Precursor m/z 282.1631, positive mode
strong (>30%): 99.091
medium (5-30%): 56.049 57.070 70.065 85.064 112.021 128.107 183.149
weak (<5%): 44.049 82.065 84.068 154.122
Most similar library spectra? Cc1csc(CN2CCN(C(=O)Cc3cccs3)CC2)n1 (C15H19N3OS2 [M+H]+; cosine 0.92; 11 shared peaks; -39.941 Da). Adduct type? [M+H]+. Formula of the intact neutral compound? C14H23N3OS. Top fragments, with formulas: 99.091 C5H11N2+; 70.065 C4H8N+; 57.070 C4H9+. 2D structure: CCCCC(=O)N1CCN(Cc2nc(C)cs2)CC1. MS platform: Orbitrap ID-X. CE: 60% (normalized).
